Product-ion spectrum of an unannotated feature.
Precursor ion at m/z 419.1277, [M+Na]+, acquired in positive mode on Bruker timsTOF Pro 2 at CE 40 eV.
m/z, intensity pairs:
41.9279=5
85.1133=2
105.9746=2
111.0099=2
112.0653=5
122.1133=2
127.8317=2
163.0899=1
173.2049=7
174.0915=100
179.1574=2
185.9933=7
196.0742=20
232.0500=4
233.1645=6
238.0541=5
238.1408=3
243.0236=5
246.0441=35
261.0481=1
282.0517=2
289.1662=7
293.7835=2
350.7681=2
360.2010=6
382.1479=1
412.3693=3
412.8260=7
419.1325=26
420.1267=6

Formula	C21H18F2N4O2
Smiles	CC(NC(=O)c1ccn(-c2ccc(F)cc2F)n1)c1ccc2c(c1)CCC(=O)N2
